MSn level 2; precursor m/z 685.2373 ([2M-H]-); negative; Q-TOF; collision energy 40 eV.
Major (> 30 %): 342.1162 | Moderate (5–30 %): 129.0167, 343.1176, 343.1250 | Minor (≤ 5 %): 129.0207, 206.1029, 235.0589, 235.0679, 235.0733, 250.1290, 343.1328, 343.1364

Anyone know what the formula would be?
C16H19F2NO5
Which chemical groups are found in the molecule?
carboxylic acid, amide, benzene ring, morpholine, aryl fluoride
Name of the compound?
4-[2-(2,4-difluorophenoxy)-3-methylbutanoyl]morpholine-2-carboxylic acid
Can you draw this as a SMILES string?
CC(C)C(Oc1ccc(F)cc1F)C(=O)N1CCOC(C(=O)O)C1
